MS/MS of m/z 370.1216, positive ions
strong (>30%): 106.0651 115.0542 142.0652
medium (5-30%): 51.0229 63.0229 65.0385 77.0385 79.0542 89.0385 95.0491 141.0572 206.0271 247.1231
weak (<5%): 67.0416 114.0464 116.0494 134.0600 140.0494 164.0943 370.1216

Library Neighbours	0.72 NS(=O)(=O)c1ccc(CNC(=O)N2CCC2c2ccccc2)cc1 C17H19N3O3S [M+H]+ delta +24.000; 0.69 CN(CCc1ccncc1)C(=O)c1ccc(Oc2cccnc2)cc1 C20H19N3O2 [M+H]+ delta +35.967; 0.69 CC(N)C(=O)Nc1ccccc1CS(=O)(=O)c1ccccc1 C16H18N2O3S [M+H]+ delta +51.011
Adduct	[M+H]+
Formula	C19H19N3O3S
Fragments	142.0652 C10H8N+, 106.0651 C7H8N+, 79.0542 C6H7+
Rdbe	12
Smiles	O=C(Cc1ccc(NS(=O)(=O)c2c(C)ccc3cccnc23)cc1)NC
Instrument	Orbitrap ID-X, MSn scans merged into one pseudo-MS2
Collision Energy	merged NCE 20/30/40/60
